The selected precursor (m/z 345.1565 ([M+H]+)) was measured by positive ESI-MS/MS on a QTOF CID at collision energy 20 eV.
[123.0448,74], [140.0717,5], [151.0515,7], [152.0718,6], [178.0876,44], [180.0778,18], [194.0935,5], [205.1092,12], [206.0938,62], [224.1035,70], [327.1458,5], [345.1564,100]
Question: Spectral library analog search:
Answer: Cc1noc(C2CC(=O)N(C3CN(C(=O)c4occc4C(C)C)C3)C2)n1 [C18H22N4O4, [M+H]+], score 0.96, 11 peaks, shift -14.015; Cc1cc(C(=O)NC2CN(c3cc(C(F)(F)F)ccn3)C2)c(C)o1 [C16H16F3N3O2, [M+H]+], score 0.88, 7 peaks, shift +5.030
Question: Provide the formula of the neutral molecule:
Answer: C17H20N4O4
Question: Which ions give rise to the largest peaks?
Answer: 206.0938 C10H12N3O2+, 205.1092 C10H13N4O+, 180.0778 C8H10N3O2+, 178.0876 C10H12NO2+, 152.0718 C8H10NO2+, 151.0515 C7H7N2O2+, 140.0717 C7H10NO2+, 123.0448 C7H7O2+
Question: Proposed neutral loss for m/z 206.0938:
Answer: C7H9NO2
Question: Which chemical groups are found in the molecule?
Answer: amide; lactam; furan
Question: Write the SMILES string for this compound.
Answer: CCc1ccoc1C(=O)N1CC(N2CC(c3nc(C)no3)CC2=O)C1
Question: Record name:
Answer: 1-[1-(3-ethylfuran-2-carbonyl)azetidin-3-yl]-4-(3-methyl-1,2,4-oxadiazol-5-yl)pyrrolidin-2-one
